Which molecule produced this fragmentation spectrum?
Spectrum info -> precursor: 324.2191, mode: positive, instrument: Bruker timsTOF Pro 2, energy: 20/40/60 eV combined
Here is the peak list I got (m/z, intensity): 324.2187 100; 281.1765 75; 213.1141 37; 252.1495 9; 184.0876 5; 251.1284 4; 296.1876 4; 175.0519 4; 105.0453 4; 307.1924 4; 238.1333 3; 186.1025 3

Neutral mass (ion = [M+H]+): 324.2191 - 1.0073 = 323.2118 Da.
The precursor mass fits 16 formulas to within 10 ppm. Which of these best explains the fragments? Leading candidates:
C19H25N5 +2.6 ppm, 97%
C11H29N7O2S +4.6 ppm, 92%
C18H29NO4 +6.7 ppm, 82%
C19H25N5 was retained as the molecular formula: +2.6 ppm, RDBE 10, best fragment agreement.
Subformula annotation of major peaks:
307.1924 C19H23N4+, loss of ammonia (H3N)
296.1876 C17H22N5+, loss of ethylene (C2H4)
281.1765 C17H21N4+, loss of C2H5N
252.1495 C16H18N3+, loss of C3H8N2
251.1284 C15H15N4+, loss of C4H11N
238.1333 C15H16N3+, loss of C4H10N2
213.1141 C12H13N4+, loss of C7H13N
184.0876 C11H10N3+, loss of C8H16N2
105.0453 C6H5N2+, loss of C13H21N3
Verdict: CCc1cc(N2CCC3(CCC3N)CC2)nc(-c2ccncc2)n1 (formula C19H25N5).
